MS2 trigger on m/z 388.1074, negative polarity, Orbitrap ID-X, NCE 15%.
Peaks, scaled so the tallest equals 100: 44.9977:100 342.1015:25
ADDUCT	[M+HCOO]-
FORMULA	C18H18ClN3O2
PRECURSOR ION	C19H19ClN3O4-
FRAGMENTS	342.1015 C18H17ClN3O2-
SMILES	O=C(CCc1cccc(Cl)c1)NCCn1cc(-c2ccoc2)cn1
